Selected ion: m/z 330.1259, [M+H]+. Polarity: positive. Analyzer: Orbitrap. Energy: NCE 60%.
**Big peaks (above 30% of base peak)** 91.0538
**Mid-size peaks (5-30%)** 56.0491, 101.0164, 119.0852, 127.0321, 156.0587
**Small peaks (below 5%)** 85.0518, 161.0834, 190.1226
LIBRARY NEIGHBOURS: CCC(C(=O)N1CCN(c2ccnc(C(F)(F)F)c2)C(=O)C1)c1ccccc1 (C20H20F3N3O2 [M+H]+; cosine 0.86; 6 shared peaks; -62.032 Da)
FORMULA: C17H19N3O2S
PRECURSOR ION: C17H20N3O2S+
NAME: 4-(2-phenylbutanoyl)-1-(1,3-thiazol-2-yl)piperazin-2-one
SMILES: CCC(C(=O)N1CCN(c2nccs2)C(=O)C1)c1ccccc1
